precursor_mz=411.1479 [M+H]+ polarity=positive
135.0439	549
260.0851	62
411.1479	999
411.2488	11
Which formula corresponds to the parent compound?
C21H22N4O3S
Structure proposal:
CCn1c(CNC(=O)c2ccc(OC)cc2)nnc1SCC(=O)c1ccccc1
Instrument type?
Orbitrap ID-X
Energy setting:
20% (normalized)
